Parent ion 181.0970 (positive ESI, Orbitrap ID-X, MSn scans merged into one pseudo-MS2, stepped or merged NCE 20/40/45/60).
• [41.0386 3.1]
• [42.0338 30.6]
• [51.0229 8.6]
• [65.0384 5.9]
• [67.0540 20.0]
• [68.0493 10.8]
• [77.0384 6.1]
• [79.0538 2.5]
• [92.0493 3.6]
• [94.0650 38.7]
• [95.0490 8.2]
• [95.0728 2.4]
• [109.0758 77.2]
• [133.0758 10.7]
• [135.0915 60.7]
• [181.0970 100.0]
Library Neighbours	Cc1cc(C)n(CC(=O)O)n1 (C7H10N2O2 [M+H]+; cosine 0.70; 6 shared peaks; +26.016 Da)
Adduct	[M+H]+
Candidate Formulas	C9H12N2O2 (-0.9 ppm), C4H13ClN6 (+3.9 ppm)
Formula	C9H12N2O2
Fragments	135.0915 C8H11N2+, 109.0758 C6H9N2+, 94.0650 C6H8N+
Neutral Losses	CH2O2 (formic acid (or H2O + CO)) to 135.0915
Smiles	Cc1nc2c([nH]1)CC(C(=O)O)CC2
